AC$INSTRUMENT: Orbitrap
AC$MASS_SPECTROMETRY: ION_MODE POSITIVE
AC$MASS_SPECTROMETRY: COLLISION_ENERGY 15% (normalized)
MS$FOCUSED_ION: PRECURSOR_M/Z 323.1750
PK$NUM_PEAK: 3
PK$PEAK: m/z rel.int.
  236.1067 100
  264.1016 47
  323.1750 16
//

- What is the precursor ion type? [M+H]+
- Molecule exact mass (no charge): 322.1681
- So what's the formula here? C20H22N2O2
- Which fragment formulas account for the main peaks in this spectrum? 264.1016 C17H14NO2+; 236.1067 C16H14NO+
- Unsaturation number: 11
- What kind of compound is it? Carboxylic acids and derivatives / Amino acids, peptides, and analogues
- Structural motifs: amide, lactam, benzene ring
- Structural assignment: CC(C)NC(=O)C(Cc1ccccc1)N1Cc2ccccc2C1=O
